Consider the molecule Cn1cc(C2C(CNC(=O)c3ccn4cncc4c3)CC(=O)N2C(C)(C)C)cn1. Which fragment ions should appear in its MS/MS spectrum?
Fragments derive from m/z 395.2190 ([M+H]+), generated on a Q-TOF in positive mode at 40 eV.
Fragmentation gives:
83.060 4
95.060 4
96.045 7
117.045 8
121.076 28
133.077 19
135.092 10
136.090 3
145.040 99
147.056 5
149.071 12
150.103 7
160.087 3
161.072 44
162.068 22
166.098 55
174.067 62
178.098 100
222.161 8
257.104 3
CCS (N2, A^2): 202.8
